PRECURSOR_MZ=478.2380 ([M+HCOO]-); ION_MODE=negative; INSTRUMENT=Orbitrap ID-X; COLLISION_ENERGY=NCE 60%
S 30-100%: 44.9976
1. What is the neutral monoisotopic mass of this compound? 433.2399
2. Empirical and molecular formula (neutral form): C23H35N3O3S
3. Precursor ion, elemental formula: C24H36N3O5S-
4. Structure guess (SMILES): O=C(NCCCN1CCOCC1)C1CCc2sc(C(=O)N3CCCCCC3)cc2C1
5. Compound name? 2-(AZEPANE-1-CARBONYL)-N-[3-(MORPHOLIN-4-YL)PROPYL]-4,5,6,7-TETRAHYDRO-1-BENZOTHIOPHENE-5-CARBOXAMIDE
